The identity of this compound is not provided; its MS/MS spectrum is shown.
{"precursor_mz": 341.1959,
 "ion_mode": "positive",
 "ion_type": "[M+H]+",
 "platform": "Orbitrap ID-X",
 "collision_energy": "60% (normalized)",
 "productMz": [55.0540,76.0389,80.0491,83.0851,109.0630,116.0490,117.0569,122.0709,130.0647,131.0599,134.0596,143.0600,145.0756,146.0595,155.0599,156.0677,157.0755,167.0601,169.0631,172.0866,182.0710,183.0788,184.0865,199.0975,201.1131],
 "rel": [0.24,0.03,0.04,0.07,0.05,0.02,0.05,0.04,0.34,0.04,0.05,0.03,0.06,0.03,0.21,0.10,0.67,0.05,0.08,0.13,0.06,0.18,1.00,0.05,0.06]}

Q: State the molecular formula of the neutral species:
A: C19H24N4O2
Q: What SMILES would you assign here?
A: O=C(COC1CCCCC1)N1CCc2[nH]cnc2C1c1cccnc1
